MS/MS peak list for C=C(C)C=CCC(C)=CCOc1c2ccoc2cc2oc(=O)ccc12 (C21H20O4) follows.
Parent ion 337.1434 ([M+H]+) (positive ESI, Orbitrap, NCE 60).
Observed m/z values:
> 30 % | 67.0538 [C5H7+] 91.0538 [C7H7+] 131.0488 147.0437 203.0338 [C11H7O4+]
5–30 % | 55.0539 [C4H7+] 79.0538 [C6H7+] 81.0694 [C6H9+] 93.0694 [C7H9+] 95.0487 107.0850 [C8H11+] 109.1009 [C8H13+] 119.0489 121.0644 159.0438 [C10H7O2+] 175.0387 [C10H7O3+]
